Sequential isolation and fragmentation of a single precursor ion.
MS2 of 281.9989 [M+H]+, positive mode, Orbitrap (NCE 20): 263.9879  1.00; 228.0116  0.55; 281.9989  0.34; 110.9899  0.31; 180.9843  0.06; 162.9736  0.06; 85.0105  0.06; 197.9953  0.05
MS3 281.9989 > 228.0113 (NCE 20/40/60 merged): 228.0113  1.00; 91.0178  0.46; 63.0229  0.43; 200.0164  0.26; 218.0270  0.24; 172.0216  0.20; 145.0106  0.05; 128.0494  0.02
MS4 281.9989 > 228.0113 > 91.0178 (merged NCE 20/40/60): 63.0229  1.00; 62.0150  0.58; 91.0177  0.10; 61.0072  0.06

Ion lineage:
C12H9ClNO3S+ -(ClH3O)-> C12H6NO2S+ -(C6H3NOS)-> C6H3O+
- Elemental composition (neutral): C12H8ClNO3S
- What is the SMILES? O=C(O)c1ccc(Cl)c(NC(=O)c2cccs2)c1
- Record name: 4-chloro-3-(thiophene-2-amido)benzoic acid
